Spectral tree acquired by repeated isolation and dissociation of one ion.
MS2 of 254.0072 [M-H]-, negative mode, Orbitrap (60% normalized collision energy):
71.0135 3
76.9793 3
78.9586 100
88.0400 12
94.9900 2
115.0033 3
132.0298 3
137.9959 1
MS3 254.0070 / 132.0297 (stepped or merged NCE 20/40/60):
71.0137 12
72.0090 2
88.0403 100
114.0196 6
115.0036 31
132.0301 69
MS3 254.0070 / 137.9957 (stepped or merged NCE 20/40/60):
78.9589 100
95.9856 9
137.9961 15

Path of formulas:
C6H9NO8P-, minus C2H3O4P gives C4H6NO4-
C6H9NO8P-, minus C4H4O4 gives C2H5NO4P-
formula: C6H10NO8P
class: Organic acids and derivatives > Carboxylic acids and derivatives > Amino acids, peptides, and analogues
np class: Amino acids and Peptides; Small peptides
smiles: O=C(O)CC(NC(=O)CP(=O)(O)O)C(=O)O
name: Sparfosic acid
